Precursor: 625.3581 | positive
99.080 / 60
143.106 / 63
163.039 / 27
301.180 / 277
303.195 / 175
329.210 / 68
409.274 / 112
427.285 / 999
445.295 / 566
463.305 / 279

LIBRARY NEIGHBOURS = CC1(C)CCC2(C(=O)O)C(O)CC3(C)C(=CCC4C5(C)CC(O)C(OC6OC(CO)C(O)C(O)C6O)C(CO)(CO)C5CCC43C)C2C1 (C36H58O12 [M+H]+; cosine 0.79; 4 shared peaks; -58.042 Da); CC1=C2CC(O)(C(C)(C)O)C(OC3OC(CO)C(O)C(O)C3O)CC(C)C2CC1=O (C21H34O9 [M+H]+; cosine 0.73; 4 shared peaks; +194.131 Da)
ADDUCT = [M+H-H2O]+
FORMULA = C33H54O12
PRECURSOR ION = C33H53O11+
FRAGMENTS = 463.305 C27H43O6+, 445.295 C27H41O5+, 427.285 C27H39O4+, 303.195 C19H27O3+, 301.180 C19H25O3+
CLASS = Lipids and lipid-like molecules > Steroids and steroid derivatives > Bile acids, alcohols and derivatives
SMILES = CC(C)(CCC(O)C(C)(O)C1CCC2(O)C3=CC(=O)C4CC(O)C(O)CC4(C)C3CCC12C)OC1OC(CO)C(O)C(O)C1O
REPORTED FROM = Rhaponticum carthamoides, Pfaffia iresinoides
INSTRUMENT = Orbitrap ID-X
COLLISION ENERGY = 15% (normalized)
